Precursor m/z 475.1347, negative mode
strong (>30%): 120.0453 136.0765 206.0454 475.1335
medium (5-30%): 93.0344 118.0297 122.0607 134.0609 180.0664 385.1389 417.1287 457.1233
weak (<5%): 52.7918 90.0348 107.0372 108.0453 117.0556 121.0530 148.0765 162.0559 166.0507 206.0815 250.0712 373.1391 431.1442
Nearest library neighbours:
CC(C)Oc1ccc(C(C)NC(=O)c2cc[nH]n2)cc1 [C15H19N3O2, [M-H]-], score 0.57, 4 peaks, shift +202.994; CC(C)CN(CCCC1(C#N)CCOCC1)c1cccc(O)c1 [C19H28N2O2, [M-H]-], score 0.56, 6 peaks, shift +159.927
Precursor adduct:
[M-H]-
Determine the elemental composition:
C22H24N2O10
Which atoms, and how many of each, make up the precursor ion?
C22H23N2O10-
Determine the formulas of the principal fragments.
206.0454 C10H8NO4-, 136.0765 C8H10NO-, 120.0453 C7H6NO-
Chemical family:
Tetracarboxylic acids and derivatives
Canonical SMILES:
O=C(O)CN(CC(=O)O)c1ccccc1OCCOc1ccccc1N(CC(=O)O)CC(=O)O
Any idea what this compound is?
BAPTA
Instrument:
Orbitrap ID-X, MSn scans merged into one pseudo-MS2
Which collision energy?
stepped or merged NCE 20/30/40/60
